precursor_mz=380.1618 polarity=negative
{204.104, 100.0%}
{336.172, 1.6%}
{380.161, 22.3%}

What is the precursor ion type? [M-H]-. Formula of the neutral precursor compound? C21H23N3O4. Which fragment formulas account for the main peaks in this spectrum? 204.104 C12H14NO2-. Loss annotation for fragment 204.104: C9H8N2O2. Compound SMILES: NC(=O)c1ccc(CNC(=O)N2CCC(c3ccccc3C(=O)O)CC2)cc1. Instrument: Bruker timsTOF Pro 2. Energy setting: 20 eV. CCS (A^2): 197.0.
